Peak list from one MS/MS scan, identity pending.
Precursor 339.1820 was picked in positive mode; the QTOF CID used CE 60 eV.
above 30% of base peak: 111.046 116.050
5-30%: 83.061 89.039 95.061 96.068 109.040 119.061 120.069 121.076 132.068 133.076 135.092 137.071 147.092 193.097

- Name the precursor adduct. [M+H]+
- what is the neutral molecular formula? C19H22N4O2
- Output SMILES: CN(Cc1ccc(C#N)cc1)C(=O)C1CCCOC1c1nccn1C
